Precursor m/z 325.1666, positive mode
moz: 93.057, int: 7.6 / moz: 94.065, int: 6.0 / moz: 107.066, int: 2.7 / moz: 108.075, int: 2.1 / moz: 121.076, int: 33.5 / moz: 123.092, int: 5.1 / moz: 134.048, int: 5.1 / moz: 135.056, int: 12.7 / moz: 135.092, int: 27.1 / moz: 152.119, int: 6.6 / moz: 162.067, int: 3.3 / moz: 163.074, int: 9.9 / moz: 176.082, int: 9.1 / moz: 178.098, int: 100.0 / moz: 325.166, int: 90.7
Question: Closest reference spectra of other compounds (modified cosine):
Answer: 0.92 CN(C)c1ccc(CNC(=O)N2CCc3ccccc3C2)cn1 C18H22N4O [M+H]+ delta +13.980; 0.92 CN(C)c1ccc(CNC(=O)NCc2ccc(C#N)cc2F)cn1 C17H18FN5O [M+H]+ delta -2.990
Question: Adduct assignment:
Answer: [M+H]+
Question: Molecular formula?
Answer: C18H20N4O2
Question: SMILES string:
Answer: CN(C)c1ccc(CNC(=O)NCc2cc3ccccc3o2)cn1
Question: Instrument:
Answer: Bruker timsTOF Pro 2
Question: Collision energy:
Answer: 20/40/60 eV combined
Question: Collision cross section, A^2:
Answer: 170.9
